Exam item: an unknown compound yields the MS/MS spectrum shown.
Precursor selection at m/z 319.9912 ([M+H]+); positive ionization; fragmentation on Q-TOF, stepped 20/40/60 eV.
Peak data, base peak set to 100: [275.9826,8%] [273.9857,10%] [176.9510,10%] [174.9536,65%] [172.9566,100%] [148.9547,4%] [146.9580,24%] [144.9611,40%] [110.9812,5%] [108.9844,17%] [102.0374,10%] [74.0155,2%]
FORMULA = C12H11Cl2NO3S
GROUPS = carboxylic acid; amide; thioether; benzene ring; aryl chloride
SMILES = C(=O)(O)C1(NC(=O)c2cccc(Cl)c2Cl)CCSC1
